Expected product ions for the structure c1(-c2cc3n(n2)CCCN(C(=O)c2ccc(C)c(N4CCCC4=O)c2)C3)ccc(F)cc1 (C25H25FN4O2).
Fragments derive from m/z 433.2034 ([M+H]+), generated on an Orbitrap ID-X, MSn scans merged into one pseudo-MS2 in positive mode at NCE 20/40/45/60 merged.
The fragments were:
{51.0229, 4}
{65.0385, 15}
{90.0463, 4}
{91.0541, 23}
{117.0572, 19}
{118.0650, 16}
{119.0491, 6}
{129.0698, 4}
{130.0650, 7}
{131.0728, 8}
{146.0599, 20}
{146.0964, 9}
{174.0913, 62}
{202.0863, 100}
{220.0969, 6}
{433.2029, 18}
